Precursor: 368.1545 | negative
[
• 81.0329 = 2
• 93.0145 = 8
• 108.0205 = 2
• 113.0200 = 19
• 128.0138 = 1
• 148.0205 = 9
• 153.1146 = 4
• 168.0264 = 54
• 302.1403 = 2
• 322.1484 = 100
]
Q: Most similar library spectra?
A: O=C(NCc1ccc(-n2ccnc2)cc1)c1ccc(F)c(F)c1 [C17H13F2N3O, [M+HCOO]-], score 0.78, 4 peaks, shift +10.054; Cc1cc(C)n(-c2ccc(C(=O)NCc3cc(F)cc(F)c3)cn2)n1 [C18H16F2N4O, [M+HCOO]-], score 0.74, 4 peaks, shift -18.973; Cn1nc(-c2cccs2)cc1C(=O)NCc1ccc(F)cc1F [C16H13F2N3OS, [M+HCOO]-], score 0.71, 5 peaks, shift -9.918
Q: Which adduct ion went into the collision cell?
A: [M+HCOO]-
Q: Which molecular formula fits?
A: C15H19F2N5O
Q: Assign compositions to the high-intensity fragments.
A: 322.1484 C15H18F2N5O-; 168.0264 C8H4F2NO-; 113.0200 C6H3F2-
Q: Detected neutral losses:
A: CH2O2 (formic acid from the adduct) to 322.1484
Q: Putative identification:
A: 1-[(2,5-difluorophenyl)methyl]-3-{1-[2-(dimethylamino)ethyl]-1H-pyrazol-4-yl}urea
Q: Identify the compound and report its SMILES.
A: CN(C)CCn1cc(NC(=O)NCc2cc(F)ccc2F)cn1
Q: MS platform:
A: Bruker timsTOF Pro 2
Q: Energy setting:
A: 20/40/60 eV combined
Q: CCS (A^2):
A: 195.2
